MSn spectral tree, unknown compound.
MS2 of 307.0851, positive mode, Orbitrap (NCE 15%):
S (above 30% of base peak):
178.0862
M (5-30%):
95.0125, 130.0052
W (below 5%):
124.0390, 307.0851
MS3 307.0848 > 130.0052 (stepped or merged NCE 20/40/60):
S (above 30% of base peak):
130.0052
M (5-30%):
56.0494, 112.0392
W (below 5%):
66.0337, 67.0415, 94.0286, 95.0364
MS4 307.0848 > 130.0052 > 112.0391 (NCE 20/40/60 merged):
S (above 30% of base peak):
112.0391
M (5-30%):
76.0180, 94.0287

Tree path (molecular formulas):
C15H16ClN2O3+ -(C10H11NO2)-> C5H5ClNO+
- What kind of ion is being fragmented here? [M+H]+
- Formula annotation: C15H15ClN2O3
- SMILES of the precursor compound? O=C(c1ccco1)N1CCC(Oc2ccncc2Cl)CC1
